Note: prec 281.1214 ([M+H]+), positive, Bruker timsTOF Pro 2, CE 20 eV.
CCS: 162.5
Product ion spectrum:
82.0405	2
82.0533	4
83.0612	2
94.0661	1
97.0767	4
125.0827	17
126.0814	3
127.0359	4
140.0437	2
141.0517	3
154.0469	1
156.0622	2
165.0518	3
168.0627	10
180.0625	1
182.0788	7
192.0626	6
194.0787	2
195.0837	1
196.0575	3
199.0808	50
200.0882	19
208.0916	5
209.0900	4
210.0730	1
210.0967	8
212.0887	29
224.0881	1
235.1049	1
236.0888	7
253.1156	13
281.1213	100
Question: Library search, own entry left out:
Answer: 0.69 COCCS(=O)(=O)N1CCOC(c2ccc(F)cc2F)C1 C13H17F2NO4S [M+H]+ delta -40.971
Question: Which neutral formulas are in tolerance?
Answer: C13H14F2N4O (+2.0 ppm), C8H17FN6O2S (+8.4 ppm), C12H24O3S2 (-9.2 ppm); 21 CHNOPSFCl formulas within 10 ppm
Question: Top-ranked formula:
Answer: C13H14F2N4O
Question: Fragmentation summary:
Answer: 212.0887 C11H12F2NO+; 200.0882 C10H12F2NO+; 182.0788 C10H10F2N+; 168.0627 C9H8F2N+; 125.0827 C5H9N4+
Question: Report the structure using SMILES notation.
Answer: Fc1ccc(C2CN(Cc3c[nH]nn3)CCO2)c(F)c1
